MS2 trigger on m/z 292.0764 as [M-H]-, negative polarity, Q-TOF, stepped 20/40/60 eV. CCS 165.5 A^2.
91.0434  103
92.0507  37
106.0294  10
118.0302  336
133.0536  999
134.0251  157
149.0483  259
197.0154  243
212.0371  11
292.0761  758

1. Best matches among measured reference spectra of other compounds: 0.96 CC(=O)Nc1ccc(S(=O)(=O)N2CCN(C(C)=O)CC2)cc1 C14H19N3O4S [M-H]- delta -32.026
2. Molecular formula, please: C13H15N3O3S
3. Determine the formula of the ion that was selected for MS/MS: C13H14N3O3S-
4. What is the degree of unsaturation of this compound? 8
5. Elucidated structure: CC(=O)Nc1ccc(S(=O)(=O)N(CC#N)C2CC2)cc1
